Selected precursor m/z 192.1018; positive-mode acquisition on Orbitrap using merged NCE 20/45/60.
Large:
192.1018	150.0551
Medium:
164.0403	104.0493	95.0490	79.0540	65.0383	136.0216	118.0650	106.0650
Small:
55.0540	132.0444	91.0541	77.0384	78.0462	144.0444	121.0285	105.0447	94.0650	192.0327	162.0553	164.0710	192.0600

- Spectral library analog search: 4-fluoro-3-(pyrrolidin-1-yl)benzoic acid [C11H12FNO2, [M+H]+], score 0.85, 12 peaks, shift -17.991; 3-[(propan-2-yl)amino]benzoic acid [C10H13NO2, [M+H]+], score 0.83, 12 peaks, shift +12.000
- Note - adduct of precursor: [M+H]+
- Formula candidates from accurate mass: C11H13NO2 (-0.6 ppm), C6H14ClN5 (+3.9 ppm)
- So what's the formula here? C11H13NO2
- Which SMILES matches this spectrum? O=C(O)c1cccc(N2CCCC2)c1
